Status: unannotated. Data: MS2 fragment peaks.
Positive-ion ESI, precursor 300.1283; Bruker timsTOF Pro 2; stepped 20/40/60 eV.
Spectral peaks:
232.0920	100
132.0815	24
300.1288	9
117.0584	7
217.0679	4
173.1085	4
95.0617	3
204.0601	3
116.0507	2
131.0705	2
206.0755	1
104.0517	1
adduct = [M+H]+
formula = C15H17N5S
smiles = CCc1ccc(-c2nnc(SCCn3cccn3)[nH]2)cc1
